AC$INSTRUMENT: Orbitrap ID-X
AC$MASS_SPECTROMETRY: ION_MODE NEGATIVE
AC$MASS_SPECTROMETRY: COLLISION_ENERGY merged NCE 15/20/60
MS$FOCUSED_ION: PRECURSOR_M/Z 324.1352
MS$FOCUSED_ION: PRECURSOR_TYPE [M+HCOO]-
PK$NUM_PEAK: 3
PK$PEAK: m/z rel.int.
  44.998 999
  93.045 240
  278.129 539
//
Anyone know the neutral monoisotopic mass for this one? 279.1372. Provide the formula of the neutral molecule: C17H17N3O. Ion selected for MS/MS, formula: C18H18N3O3-. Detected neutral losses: CH2O2 (formic acid from the adduct) to 278.129. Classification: Organoheterocyclic compounds > Indoles and derivatives > N-alkylindoles. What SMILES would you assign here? Cn1cc(C(=O)C2CCc3nc[nH]c3C2)c2ccccc21. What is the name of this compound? Ramosetron.
